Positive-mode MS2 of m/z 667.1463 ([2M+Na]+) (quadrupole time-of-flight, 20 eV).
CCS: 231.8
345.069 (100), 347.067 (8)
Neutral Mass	322.0787
Formula	C15H15FN2O3S
